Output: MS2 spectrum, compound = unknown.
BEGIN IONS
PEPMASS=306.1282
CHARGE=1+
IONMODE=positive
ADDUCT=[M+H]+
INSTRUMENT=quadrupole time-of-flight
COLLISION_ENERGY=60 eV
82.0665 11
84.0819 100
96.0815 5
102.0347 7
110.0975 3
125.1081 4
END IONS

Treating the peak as [M+H]+ leaves a neutral of 306.1282 - 1.0073 = 305.1209 Da.
Mass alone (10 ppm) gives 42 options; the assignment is C15H19N3O2S, error +3.7 ppm, RDBE 8.
My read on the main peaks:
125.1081 C7H13N2+, loss of C8H7NO2S
110.0975 C7H12N+, loss of C8H8N2O2S
102.0347 C7H4N+, loss of C8H16N2O2S
96.0815 C6H10N+, loss of C9H10N2O2S
84.0819 C5H10N+, loss of C10H10N2O2S
82.0665 C5H8N+, loss of C10H12N2O2S
Cleaved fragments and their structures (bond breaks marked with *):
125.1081 *C1CN2CCCC2CN1*
110.0975 *C(C)CN1CCCC1*
102.0347 *c1cccc(C#N)c1
96.0815 *CC1CCCN1C*
Best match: CC1CN2CCCC2CN1S(=O)(=O)c1cccc(C#N)c1 [C15H19N3O2S]
